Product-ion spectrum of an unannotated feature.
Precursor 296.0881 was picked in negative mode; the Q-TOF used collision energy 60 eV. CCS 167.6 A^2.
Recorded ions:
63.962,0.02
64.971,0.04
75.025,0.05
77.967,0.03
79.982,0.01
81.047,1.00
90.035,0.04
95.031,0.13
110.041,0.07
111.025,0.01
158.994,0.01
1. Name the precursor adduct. [M-H]-
2. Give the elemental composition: C13H16FN3O2S
3. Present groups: sulfonamide; benzene ring; imidazole; aryl fluoride
4. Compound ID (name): 3-fluoro-N-[3-(2-methyl-1H-imidazol-1-yl)propyl]benzene-1-sulfonamide
5. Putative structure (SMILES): Cc1nccn1CCCNS(=O)(=O)c1cccc(F)c1
